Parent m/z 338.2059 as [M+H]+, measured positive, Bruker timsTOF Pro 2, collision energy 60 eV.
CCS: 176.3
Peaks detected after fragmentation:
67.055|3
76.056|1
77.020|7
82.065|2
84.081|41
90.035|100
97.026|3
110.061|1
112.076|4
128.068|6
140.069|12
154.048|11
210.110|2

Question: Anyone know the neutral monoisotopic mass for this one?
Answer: 337.1977
Question: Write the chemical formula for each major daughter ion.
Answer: 154.048 C5H7F3NO+, 140.069 C5H9F3N+, 84.081 C5H10N+
Question: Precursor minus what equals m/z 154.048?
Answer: C10H20N2O
Question: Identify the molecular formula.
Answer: C15H26F3N3O2
Question: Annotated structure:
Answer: CC(C)CNC(=O)N1CCCC(C(=O)N(C)CCC(F)(F)F)C1
Question: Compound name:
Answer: N3-methyl-N1-(2-methylpropyl)-N3-(3,3,3-trifluoropropyl)piperidine-1,3-dicarboxamide
